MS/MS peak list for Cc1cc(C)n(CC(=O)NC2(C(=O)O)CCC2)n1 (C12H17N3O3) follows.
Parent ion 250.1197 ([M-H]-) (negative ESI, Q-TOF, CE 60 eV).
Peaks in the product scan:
86.0249/999,
94.0310/155,
95.0614/354,
96.0450/503,
107.0617/463,
112.0023/48,
114.0559/782
Collision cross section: 164.4
